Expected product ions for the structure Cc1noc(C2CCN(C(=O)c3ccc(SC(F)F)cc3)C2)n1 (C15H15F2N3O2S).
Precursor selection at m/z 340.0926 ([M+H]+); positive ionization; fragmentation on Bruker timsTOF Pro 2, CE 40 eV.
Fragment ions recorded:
peak_mz: 109.012 | int: 4.1; peak_mz: 109.046 | int: 19.9; peak_mz: 135.999 | int: 4.1; peak_mz: 137.007 | int: 69.8; peak_mz: 139.002 | int: 5.0; peak_mz: 139.099 | int: 5.5; peak_mz: 187.003 | int: 100.0; peak_mz: 188.999 | int: 4.8
Collision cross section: 177.8
